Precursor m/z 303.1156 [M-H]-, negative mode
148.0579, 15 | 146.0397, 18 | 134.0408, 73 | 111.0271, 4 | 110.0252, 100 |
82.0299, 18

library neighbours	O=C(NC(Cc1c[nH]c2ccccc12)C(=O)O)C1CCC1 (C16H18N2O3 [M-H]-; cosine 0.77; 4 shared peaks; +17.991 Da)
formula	C16H17FN2O3
smiles	c12ccc(F)cc1c(CCNC(=O)C1CC1C(=O)OC)c[nH]2
instrument	Bruker timsTOF Pro 2
collision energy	60 eV
ccs	171.6
